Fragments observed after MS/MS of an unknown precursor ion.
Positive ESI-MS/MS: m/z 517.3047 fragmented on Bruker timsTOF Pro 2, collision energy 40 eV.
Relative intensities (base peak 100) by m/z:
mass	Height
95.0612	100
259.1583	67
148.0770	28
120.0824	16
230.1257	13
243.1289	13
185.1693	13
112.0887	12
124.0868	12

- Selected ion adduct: [2M+H]+
- Top-ranked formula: C14H18N4O
- Molecular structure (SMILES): Cn1cc(CNC(=O)C(CN)c2ccccc2)cn1
